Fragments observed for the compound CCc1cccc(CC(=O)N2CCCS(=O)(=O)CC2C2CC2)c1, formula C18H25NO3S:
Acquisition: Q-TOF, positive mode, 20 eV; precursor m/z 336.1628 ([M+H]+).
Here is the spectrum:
peak 119.087 I=53 C9H11+; peak 147.081 I=2 C10H11O+; peak 173.064 I=7 C8H13O2S+; peak 190.091 I=100 C8H16NO2S+; peak 192.087 I=6; peak 204.139 I=13 C13H18NO+; peak 308.168 I=3 C17H26NO2S+; peak 336.163 I=66 C18H26NO3S+
CCS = 180.5
